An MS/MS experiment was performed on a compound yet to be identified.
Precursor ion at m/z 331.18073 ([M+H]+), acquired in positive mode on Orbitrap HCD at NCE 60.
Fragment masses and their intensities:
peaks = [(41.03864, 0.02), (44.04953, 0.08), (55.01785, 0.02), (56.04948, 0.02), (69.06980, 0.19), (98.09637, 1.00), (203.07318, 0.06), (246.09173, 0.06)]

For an [M+H]+ ion, the uncharged species has mass 331.18073 - 1.0073 = 330.1735 Da.
19 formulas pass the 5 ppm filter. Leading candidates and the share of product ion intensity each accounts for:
C22H22N2O +0.7 ppm, 100%
C14H23F5N2O +1.2 ppm, 100%
C14H26N4O3S +2.7 ppm, 100%
Rather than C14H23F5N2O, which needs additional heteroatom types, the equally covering C22H22N2O is selected (+0.7 ppm, RDBE 13).
Formulas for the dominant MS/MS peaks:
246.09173 C17H12NO+, loss of C5H11N
203.07318 C15H9N+, loss of C7H14NO
98.09637 C6H12N+, loss of C16H11NO
69.06980 C5H9+, loss of C17H14N2O
44.04953 C2H6N+, loss of C20H17NO
Note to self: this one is C1CCC(C)N1CCc1cc2cc(-c3ccc(C#N)cc3)ccc2o1, C22H22N2O.
Other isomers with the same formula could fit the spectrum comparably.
